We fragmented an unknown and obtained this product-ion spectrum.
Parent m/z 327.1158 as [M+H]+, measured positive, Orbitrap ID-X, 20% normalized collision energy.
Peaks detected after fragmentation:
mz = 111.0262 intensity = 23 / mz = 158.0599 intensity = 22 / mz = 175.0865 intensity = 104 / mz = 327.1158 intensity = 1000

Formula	C18H18N2O2S
Smiles	Cc1ccsc1CCC(=O)NCc1cncc(-c2ccoc2)c1
